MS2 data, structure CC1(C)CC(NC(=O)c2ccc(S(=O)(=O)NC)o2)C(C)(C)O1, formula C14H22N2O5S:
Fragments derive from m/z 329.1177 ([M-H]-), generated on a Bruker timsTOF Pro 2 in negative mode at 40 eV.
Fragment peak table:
<pre>
63.962 ; intensité 230
77.965 ; intensité 289
78.035 ; intensité 298
81.021 ; intensité 645
110.024 ; intensité 116
112.040 ; intensité 237
144.983 ; intensité 297
178.088 ; intensité 25
236.125 ; intensité 593
250.135 ; intensité 1000
</pre>
